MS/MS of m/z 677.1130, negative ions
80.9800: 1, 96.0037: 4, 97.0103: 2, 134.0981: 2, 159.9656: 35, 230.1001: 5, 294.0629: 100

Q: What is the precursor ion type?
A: [2M-H]-
Q: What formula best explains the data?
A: C15H17NO4S2
Q: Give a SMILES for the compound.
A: Cc1cc(S(=O)(=O)N(C)c2cccc(C)c2C)sc1C(=O)O
Q: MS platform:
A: Bruker timsTOF Pro 2
Q: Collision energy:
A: 60 eV
Q: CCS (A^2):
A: 245.5
